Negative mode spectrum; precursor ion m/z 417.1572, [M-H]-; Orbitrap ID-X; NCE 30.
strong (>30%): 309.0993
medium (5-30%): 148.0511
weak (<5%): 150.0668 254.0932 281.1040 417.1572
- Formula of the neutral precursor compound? C23H22N4O4
- Inferred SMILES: O=C(NCc1ccc(C(=O)N2CCc3c(nc[nH]c3=O)C2)cc1)OCc1ccccc1
